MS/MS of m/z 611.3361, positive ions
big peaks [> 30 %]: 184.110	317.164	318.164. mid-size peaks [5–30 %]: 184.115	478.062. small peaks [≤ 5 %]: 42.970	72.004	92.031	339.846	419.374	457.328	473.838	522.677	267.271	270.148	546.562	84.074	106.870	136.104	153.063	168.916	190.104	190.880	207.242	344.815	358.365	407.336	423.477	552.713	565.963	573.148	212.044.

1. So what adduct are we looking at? [2M+Na]+
2. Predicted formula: C19H22N2O
3. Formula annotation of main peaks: 184.110 C11H15NNa+
4. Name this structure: N,3-dicyclopropyl-N-[(2-methylphenyl)methyl]-1H-pyrrole-2-carboxamide
5. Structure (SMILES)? Cc1ccccc1CN(C(=O)c1[nH]ccc1C1CC1)C1CC1
6. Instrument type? Bruker timsTOF Pro 2
7. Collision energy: 60 eV
8. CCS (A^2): 292.3
